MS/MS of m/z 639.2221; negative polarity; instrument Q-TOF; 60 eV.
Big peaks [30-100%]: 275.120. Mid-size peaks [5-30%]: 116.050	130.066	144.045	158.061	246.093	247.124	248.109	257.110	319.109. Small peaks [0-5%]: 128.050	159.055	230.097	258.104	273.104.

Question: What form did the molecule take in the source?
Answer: [2M-H]-
Question: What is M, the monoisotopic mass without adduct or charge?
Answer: 320.1161
Question: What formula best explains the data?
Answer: C19H16N2O3
Question: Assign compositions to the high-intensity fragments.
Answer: 275.120 C18H15N2O-, 158.061 C10H8NO-, 116.050 C8H6N-
Question: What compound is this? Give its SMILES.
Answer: N#CCc1cccc(C(=O)N2Cc3ccccc3CC2C(=O)O)c1
